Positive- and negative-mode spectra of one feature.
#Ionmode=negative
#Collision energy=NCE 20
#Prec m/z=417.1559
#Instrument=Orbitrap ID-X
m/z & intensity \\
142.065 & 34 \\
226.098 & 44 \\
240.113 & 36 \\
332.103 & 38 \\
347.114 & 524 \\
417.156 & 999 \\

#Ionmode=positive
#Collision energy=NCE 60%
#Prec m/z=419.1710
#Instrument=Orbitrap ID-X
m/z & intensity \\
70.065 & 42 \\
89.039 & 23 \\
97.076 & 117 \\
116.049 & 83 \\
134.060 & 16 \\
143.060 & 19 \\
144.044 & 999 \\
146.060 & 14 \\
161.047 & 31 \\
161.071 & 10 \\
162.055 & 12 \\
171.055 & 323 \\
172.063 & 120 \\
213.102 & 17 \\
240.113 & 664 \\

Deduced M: 418.1632 from 417.1559 as [M-H]-; 418.1637 from 419.1710 as [M+H]+.
{"formula": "C23H22N4O4", "fragments": "from the [M+H]+ precursor, 240.113 C14H14N3O+; 172.063 C10H8N2O+; 171.055 C10H7N2O+; 144.044 C9H6NO+; 116.049 C8H6N+", "smiles": "N(C(=O)Cn1c(-c2nnc(CCC)o2)cc2ccccc21)c1ccc2c(c1)OCCO2"}
